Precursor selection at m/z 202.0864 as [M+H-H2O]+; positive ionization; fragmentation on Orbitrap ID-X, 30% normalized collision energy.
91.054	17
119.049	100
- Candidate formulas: C12H13NO3 (+0.7 ppm), C10H15F2NS (+1.6 ppm), C7H14ClN5O (+4.6 ppm); 4 CHNOPSFCl formulas within 5 ppm
- Predicted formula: C12H13NO3
- Peak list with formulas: 119.049 C8H7O+; 91.054 C7H7+
- Key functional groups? carboxylic acid, lactam, benzene ring
- Structure, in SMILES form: O=C(O)c1cccc(CN2CCCC2=O)c1
